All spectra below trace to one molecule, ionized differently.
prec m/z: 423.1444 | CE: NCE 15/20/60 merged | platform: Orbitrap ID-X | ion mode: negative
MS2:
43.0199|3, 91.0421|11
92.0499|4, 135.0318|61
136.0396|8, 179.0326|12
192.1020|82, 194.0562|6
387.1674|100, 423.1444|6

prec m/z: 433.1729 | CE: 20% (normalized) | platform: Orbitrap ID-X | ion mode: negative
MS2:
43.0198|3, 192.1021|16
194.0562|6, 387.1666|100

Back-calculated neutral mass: 388.1750 from 423.1444 as [M+Cl]-; 388.1747 from 433.1729 as [M+HCOO]-.
formula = C19H24N4O5
fragments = from the [M+Cl]- precursor, 387.1674 C19H23N4O5-; 194.0562 C8H8N3O3-; 91.0421 C6H5N-
smiles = O=C(CNC(=O)c1cn(C)nc1OC)Nc1ccc(C(=O)OCCCC)cc1
